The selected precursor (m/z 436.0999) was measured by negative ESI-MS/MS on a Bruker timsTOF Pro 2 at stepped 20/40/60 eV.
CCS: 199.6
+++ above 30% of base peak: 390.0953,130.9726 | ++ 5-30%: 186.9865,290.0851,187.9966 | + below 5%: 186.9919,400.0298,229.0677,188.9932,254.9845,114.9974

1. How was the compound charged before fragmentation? [M+HCOO]-
2. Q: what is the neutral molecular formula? C18H21N3O3S2
3. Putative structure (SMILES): Cc1nnc(SCC(=O)NC2(c3ccc4c(c3)OCCO4)CCCC2)s1
4. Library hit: N-[1-(2,3-dihydro-1,4-benzodioxin-6-yl)cyclopentyl]-2-[(5-methyl-1,3,4-thiadiazol-2-yl)sulfanyl]acetamide
